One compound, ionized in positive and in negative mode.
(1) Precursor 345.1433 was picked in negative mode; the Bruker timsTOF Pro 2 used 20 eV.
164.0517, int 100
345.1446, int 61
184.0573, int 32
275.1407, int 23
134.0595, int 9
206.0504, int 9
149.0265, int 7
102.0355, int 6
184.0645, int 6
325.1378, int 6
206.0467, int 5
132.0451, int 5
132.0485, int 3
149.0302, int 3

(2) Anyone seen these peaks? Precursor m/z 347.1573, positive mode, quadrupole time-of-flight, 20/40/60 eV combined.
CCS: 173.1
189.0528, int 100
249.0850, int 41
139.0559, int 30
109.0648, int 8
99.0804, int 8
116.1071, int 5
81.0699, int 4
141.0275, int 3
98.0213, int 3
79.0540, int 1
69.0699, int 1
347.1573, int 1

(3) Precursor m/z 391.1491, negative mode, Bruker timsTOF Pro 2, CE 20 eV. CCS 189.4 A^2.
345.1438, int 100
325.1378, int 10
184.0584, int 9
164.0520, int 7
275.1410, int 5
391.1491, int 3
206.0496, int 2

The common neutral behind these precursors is 346.1506 from 345.1433 as [M-H]-, 346.1500 from 347.1573 as [M+H]+, 346.1509 from 391.1491 as [M+HCOO]-.
{"formula": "C16H21F3N2O3", "fragments": "from the [M+HCOO]- precursor, 345.1438 C16H20F3N2O3-; 184.0584 C9H8F2NO-; 164.0520 C9H7FNO-", "name": "1-(4-methyloxan-4-yl)-3-[2,2,2-trifluoro-1-(4-methoxyphenyl)ethyl]urea", "smiles": "COc1ccc(C(NC(=O)NC2(C)CCOCC2)C(F)(F)F)cc1"}
